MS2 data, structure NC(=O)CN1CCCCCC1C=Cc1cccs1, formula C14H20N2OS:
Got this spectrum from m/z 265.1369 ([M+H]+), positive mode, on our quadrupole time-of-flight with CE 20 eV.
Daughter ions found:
m/z: 87.055,97.011,110.097,111.027,122.097,123.027,136.113,149.042,157.102,167.119,181.134,189.074,191.090,208.116,220.116,265.138
I(rel): 75,527,99,152,103,320,81,97,89,327,124,132,999,82,830,639
annotation: C3H7N2O+,-,C7H12N+,C6H7S+,C8H12N+,C7H7S+,C9H14N+,C9H9S+,-,C9H15N2O+,C10H17N2O+,C12H13S+,C12H15S+,C12H18NS+,C13H18NS+,C14H21N2OS+
CCS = 158.9
